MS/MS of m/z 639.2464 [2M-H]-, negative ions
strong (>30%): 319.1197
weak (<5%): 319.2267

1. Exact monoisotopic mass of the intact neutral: 320.1273
2. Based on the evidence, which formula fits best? C18H16N4O2
3. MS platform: Bruker timsTOF Pro 2
4. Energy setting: 20 eV
5. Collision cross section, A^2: 243.8
